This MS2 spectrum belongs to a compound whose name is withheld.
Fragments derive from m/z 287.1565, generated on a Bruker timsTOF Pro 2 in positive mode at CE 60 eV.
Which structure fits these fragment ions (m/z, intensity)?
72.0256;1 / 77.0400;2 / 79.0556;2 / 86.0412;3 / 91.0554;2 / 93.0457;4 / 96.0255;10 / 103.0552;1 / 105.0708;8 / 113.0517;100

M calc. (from [M+H]+): 287.1565 - 1.0073 = 286.1492 Da
Elemental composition C17H19FN2O (+3.8 ppm, RDBE 9), picked from 20 formulas within 10 ppm.
Candidate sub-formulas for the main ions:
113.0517 C5H6FN2+, loss of C12H14O
96.0255 C5H3FN+, loss of C12H17NO
The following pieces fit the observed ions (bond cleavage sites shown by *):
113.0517 *Nc1ccncc1F
96.0255 *c1ccncc1F
So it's CC(C)Cc1ccc(CC(=O)Nc2ccncc2F)cc1, which fits C17H19FN2O.
